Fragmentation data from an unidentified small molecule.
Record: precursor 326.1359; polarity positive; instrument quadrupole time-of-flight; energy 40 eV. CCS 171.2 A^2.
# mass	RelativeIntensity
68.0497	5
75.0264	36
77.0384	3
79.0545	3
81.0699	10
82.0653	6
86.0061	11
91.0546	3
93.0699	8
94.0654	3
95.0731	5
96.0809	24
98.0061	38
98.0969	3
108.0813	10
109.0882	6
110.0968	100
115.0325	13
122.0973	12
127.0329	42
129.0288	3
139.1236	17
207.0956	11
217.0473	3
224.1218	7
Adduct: [M+H]+
Neutral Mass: 325.1283
Formula: C15H23N3OS2
Rdbe: 6
Groups: amide; secondary amine; thioether; piperidine; thiazole
Smiles: CSCCC(=O)N(Cc1nccs1)C1CC12CCNCC2
